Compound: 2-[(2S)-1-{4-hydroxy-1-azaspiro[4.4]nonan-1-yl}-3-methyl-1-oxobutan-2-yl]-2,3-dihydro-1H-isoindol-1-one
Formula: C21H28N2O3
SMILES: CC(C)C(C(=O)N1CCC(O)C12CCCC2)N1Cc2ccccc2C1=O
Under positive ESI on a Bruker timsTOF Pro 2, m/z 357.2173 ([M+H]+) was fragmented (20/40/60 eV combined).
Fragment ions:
116.050 2 C8H6N+
134.061 19 C8H8NO+
146.061 9 C9H8NO+
188.108 100 C12H14NO+
216.103 32 C13H14NO2+
357.218 5 C21H29N2O3+
CCS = 186.0
